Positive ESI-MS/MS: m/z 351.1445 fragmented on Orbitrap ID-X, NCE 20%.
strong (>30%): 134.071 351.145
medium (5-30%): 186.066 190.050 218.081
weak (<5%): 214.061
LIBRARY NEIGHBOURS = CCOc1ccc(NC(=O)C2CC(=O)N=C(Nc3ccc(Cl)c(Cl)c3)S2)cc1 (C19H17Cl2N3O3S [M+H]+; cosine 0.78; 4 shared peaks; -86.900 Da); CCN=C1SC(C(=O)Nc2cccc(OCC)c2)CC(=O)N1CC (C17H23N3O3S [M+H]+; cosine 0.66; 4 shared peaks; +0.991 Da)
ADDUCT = [M+H]+
FORMULA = C19H18N4O3
FRAGMENTS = 218.081 C12H12NO3+; 190.050 C10H8NO3+; 134.071 C7H8N3+
SMILES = CCOc1ccccc1NC(=O)C1CC(=O)n2c(nc3ccccc32)N1
